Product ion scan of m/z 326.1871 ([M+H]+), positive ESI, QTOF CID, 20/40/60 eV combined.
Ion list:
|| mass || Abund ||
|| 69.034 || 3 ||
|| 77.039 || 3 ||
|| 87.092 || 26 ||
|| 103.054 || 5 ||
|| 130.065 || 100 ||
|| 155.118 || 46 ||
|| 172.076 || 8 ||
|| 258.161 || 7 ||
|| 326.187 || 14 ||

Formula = C19H23N3O2
Groups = amide; benzene ring; indole; piperazine
Smiles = O=C(CCc1c[nH]c2ccccc12)N1CCN(C(=O)C2CC2)CC1
